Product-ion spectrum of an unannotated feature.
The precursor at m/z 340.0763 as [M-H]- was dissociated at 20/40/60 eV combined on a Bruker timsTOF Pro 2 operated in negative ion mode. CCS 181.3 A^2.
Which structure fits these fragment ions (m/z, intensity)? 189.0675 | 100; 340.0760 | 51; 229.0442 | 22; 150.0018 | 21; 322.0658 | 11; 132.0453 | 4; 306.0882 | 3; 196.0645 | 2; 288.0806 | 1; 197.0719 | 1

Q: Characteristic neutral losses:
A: H2O (water) to 322.0658
Q: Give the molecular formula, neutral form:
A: C17H15N3O3S
Q: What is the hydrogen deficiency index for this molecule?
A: 12
Q: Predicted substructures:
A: amide, benzene ring, furan, thiazole
Q: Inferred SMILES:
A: CNC(=O)c1cc(C)ccc1NC(=O)c1csc(-c2ccoc2)n1
